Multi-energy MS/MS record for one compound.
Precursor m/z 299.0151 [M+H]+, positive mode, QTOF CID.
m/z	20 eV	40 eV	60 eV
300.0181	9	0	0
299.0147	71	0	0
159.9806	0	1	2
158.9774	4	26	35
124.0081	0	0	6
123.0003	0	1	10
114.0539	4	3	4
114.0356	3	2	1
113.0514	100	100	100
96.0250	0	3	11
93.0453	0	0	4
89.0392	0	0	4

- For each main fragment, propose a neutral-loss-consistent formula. 113.0514 C5H6FN2+, 96.0250 C5H3FN+
- Molecular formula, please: C13H9Cl2FN2O
- Structure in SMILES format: O=C(Cc1cc(Cl)ccc1Cl)Nc1ccncc1F
- Proposed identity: 2-(2,5-dichlorophenyl)-N-(3-fluoropyridin-4-yl)acetamide
